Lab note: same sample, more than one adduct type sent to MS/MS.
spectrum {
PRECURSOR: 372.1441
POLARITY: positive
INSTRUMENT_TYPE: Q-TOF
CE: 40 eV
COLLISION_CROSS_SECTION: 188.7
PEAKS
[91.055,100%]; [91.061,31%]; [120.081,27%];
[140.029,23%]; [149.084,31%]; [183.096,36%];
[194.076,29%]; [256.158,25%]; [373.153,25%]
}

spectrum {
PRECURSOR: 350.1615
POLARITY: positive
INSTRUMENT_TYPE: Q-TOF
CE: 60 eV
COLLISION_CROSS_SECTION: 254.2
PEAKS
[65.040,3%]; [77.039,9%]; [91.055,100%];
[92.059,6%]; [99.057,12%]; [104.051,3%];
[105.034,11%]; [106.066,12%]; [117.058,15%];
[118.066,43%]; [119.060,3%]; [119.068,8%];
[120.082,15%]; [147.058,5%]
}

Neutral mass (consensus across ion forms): 349.1549 from 372.1441 as [M+Na]+, 349.1542 from 350.1615 as [M+H]+
1. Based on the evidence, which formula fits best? C19H19N5O2
2. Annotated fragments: from the [M+H]+ precursor, 120.082 C8H10N+; 118.066 C8H8N+; 117.058 C8H7N+; 106.066 C7H8N+; 91.055 C7H7+
3. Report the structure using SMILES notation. O=C1NCCN1Cc1ccccc1NCc1nnc(-c2ccccc2)o1
4. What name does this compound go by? 1-[(2-{[(5-phenyl-1,3,4-oxadiazol-2-yl)methyl]amino}phenyl)methyl]imidazolidin-2-one
